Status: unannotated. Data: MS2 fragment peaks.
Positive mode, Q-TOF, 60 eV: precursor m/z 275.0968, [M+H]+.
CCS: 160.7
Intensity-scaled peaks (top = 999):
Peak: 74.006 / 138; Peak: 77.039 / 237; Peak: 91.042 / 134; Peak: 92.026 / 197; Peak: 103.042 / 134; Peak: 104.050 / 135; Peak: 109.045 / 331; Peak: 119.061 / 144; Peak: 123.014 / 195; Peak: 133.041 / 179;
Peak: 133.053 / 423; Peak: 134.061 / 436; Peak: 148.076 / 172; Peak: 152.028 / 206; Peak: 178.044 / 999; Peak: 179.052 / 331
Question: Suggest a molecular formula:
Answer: C13H14N4OS
Question: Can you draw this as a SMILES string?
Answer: COc1ccc(-c2nnc(SCCC#N)n2C)cc1
